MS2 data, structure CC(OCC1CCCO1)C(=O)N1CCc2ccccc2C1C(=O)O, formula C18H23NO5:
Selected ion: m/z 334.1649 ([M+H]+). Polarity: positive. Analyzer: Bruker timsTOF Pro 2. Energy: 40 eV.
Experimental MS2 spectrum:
m/z & Rel. Int. & assignment \\
67.055 & 99 & C5H7+ \\
85.065 & 718 & C5H9O+ \\
130.065 & 167 & C9H8N+ \\
132.081 & 999 & C9H10N+ \\
160.076 & 115 & C10H10NO+ \\
176.071 & 25 & C10H10NO2+ \\
178.087 & 98 & C10H12NO2+ \\
204.102 & 61 & C12H14NO2+ \\
